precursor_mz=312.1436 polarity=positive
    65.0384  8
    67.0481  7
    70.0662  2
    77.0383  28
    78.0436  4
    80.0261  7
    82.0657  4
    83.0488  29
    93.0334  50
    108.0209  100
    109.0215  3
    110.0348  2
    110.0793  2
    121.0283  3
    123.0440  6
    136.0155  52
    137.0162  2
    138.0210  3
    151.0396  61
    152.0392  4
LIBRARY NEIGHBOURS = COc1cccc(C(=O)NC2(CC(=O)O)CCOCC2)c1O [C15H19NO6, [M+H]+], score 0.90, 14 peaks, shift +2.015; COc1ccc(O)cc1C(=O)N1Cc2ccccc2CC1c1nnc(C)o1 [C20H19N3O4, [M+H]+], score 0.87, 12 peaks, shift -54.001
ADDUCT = [M+H]+
CANDIDATE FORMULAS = C9H22FN7S2 (+0.4 ppm), C9H22N5O5P (+1.5 ppm), C15H21NO6 (-1.8 ppm), C13H20F3NO4 (+6.0 ppm), C11H25N3O3S2 (+8.3 ppm); 26 CHNOPSFCl formulas within 10 ppm
FORMULA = C15H21NO6
FRAGMENTS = 151.0396 C8H7O3+, 136.0155 C7H4O3+, 108.0209 C6H4O2+, 93.0334 C6H5O+, 83.0488 C5H7O+
DIAGNOSTIC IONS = 77.0383 = phenyl
GROUPS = amide; phenol; alcohol; methoxy; benzene ring
SMILES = COc1cccc(C(=O)NCC2(OCCO)CCOC2)c1O
INSTRUMENT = Bruker timsTOF Pro 2
COLLISION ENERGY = 60 eV
CCS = 170.4
